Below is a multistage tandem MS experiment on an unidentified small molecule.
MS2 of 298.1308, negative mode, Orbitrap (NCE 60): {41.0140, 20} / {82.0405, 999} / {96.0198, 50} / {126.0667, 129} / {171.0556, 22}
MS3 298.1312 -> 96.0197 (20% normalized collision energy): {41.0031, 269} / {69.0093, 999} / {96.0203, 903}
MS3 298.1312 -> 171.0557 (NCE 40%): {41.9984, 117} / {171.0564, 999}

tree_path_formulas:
C15H16N5O2- -(C5H9N3O)-> C10H7N2O-
Q: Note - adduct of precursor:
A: [M-H]-
Q: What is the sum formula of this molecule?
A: C15H17N5O2
Q: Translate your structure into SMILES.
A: CC(O)Cc1cn(CCc2nc3ccccc3c(=O)[nH]2)nn1
